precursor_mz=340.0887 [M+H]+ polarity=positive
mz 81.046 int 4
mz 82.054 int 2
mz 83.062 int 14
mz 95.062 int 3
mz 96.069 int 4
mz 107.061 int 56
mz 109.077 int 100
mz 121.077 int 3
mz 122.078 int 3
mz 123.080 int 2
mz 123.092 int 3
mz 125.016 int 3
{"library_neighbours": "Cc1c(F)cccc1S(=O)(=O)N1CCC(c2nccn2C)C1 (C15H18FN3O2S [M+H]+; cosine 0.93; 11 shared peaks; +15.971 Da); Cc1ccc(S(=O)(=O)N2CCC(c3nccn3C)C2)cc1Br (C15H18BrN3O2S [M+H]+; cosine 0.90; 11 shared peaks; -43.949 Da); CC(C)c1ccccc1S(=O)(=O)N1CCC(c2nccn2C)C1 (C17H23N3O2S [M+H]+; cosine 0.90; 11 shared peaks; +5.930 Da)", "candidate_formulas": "C15H18ClN3O2S (+1.8 ppm), C12H22Cl2F3NS (+3.6 ppm), C9H18F4N3O2PS (+6.1 ppm), C12H22ClN3O2S2 (-8.2 ppm); 90 CHNOPSFCl formulas within 10 ppm", "formula": "C15H18ClN3O2S", "smiles": "Cc1cccc(Cl)c1S(=O)(=O)N1CCC(c2nccn2C)C1", "instrument": "Bruker timsTOF Pro 2", "collision_energy": "60 eV", "ccs": "171.5"}
